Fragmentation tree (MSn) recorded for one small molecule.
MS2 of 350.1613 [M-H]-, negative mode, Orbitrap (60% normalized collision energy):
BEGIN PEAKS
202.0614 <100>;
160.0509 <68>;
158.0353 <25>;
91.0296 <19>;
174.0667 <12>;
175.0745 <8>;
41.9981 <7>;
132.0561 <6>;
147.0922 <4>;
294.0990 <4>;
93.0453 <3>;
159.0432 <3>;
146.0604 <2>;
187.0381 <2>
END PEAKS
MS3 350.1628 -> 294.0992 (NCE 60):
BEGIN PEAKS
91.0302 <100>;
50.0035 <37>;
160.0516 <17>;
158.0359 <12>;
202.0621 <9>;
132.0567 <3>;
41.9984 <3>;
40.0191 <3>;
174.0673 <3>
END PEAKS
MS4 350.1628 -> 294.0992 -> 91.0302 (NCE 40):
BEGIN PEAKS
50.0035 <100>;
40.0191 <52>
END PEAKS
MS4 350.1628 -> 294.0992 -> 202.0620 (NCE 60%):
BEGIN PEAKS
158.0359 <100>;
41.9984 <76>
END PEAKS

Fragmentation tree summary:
C19H20N5O2- -(C4H8)-> C15H12N5O2- -(C10H9N3O2)-> C5H3N2-
C19H20N5O2- -(C4H8)-> C15H12N5O2- -(C5H4N2)-> C10H8N3O2-
{"formula": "C19H21N5O2", "name": "6-[(cyclopropylmethyl)amino]-N-[4-methyl-3-(5-methylfuran-2-yl)-1H-pyrazol-5-yl]pyridine-3-carboxamide", "smiles": "Cc1ccc(-c2[nH]nc(NC(=O)c3ccc(NCC4CC4)nc3)c2C)o1"}
